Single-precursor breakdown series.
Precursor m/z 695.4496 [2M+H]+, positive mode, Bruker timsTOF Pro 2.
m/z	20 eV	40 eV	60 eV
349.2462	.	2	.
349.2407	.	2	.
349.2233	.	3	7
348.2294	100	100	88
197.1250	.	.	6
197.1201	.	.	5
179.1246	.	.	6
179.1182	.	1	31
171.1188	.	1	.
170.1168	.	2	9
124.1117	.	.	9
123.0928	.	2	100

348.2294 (C19H30N3O3+) rules the low-energy spectrum, and 123.0928 (C7H11N2+) rules the high-energy one.
Fragments: 348.2294 C19H30N3O3+; 179.1182 C10H15N2O+; 123.0928 C7H11N2+
Formula: C19H29N3O3
Smiles: Cc1nn(C)c(C)c1CC(C)C(=O)N1C(C(=O)O)CC2CCCCC21
